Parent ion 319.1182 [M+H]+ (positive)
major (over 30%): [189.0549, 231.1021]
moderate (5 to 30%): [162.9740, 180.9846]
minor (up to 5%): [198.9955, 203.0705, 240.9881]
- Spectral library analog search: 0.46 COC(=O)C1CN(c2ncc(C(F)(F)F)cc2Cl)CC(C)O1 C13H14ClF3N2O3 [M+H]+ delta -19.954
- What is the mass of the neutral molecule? 318.1103
- Which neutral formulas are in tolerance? C10H24ClFN4S2 (-1.8 ppm), C17H18O6 (+1.8 ppm), C10H15F5N4O2 (-1.9 ppm), C11H19F4N2O2P (-3.5 ppm); 29 CHNOPSFCl formulas within 5 ppm
- Formula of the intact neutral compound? C17H18O6
- What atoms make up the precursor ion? C17H19O6+
- What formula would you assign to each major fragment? 231.1021 C14H15O3+; 203.0705 C12H11O3+; 189.0549 C11H9O3+
- Compound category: Phenylpropanoids and polyketides > Coumarins and derivatives
- Classify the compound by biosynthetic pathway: Shikimates and Phenylpropanoids > Coumarins > Simple coumarins
- Structural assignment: COc1ccc2ccc(=O)oc2c1C(OC(C)=O)C(=O)C(C)C
- What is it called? Hainanmurpanin
- Instrument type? Orbitrap ID-X
- Collision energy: NCE 20%
